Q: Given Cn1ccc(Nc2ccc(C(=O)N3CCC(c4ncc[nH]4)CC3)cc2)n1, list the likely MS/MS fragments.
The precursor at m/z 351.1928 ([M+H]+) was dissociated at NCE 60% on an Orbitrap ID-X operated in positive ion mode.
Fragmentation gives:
mass/charge	200.0820	172.0871	157.0636	131.0604	143.0605	145.0762	155.0605	104.0495
Intensity	100	32	26	21	15	14	10	10
